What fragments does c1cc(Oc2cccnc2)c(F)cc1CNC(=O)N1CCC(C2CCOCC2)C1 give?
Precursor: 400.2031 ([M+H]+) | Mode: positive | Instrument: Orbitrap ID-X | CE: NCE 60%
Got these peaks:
67.054:161 69.070:78 70.065:81 78.034:529 79.042:73 79.054:90 93.070:158 95.085:165 96.044:103 109.101:92 154.065:60 156.138:819 174.071:228 190.066:90 202.066:999 245.072:444
